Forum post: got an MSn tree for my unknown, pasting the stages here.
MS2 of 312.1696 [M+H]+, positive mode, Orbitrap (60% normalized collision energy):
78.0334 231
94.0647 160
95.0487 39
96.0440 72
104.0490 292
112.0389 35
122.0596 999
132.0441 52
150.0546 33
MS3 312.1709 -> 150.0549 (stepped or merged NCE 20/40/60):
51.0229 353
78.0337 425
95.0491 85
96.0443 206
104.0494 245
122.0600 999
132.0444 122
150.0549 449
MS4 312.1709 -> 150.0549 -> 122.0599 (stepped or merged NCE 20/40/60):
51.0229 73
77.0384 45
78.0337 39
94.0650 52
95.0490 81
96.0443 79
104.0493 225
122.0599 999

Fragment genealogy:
C18H22N3O2+ -(C10H14N2)-> C8H8NO2+ -(CO)-> C7H8NO+
Assigned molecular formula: C18H21N3O2. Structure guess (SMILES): CCOc1cccnc1C(=O)N1CCC(Cc2ccncc2)C1.
